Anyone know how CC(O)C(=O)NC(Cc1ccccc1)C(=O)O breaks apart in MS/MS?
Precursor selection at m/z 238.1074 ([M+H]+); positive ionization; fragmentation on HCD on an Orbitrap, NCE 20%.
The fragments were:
120.080  1000 C8H10N+, 166.086  118 C9H12NO2+, 192.102  406 C11H14NO2+
